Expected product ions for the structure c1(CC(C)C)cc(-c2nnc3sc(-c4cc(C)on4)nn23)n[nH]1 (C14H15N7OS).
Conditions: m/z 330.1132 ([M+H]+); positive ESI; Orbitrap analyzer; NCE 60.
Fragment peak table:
tall [over 30%]:
126.0007 / 150.1026
medium [5 to 30%]:
43.0177 / 54.0336 [C3H4N+] / 57.0696 [C4H9+] / 83.9900 / 94.0397 / 106.0398 / 107.0476 / 287.0596 [C11H9N7OS+]
short [up to 5%]:
68.0240 / 123.0426 / 134.0711 / 206.0376 / 207.0705 / 330.1147 [C14H16N7OS+]
